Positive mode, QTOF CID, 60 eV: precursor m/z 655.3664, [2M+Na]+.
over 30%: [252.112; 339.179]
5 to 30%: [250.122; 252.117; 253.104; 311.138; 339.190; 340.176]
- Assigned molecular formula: C17H24N4O2
- Calculated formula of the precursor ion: C34H48N8NaO4+
- What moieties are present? amide; alcohol; nitrile; pyridine; piperidine
- Connectivity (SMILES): Cc1cc(C)c(C#N)c(N2CCCC(O)(CC(=O)N(C)C)C2)n1
